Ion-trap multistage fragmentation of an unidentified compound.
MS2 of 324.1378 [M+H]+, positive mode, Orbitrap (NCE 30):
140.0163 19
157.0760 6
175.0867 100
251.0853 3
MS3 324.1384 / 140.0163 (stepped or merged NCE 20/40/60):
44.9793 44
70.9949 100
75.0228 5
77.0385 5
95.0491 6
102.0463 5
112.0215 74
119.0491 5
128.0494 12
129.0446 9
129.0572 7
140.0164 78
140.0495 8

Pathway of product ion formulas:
C15H22N3O3S+, minus C9H16N2O2 gives C6H6NOS+
Q: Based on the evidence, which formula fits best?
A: C15H21N3O3S
Q: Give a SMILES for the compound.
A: CS(=O)(=O)C1CCN(C(=O)c2cccnc2N2CCCC2)C1
